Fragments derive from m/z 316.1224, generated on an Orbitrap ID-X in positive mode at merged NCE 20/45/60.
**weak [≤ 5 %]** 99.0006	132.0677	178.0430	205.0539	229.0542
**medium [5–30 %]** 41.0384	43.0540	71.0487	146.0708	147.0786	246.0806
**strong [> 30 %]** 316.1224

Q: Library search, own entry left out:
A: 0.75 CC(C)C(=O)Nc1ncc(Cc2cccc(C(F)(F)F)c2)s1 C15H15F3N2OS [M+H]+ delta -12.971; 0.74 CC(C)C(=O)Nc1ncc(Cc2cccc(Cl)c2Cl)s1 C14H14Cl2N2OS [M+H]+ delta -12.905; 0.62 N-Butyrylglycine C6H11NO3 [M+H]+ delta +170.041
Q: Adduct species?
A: [M+H]+
Q: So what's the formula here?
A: C15H17N5OS
Q: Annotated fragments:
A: 246.0806 C11H12N5S+, 71.0487 C4H7O+, 43.0540 C3H7+
Q: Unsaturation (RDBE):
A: 10
Q: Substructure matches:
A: amide; benzene ring
Q: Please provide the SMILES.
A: N(C(=O)C(C)C)c1ccc(-c2nn3c(C)nnc3s2)cc1C
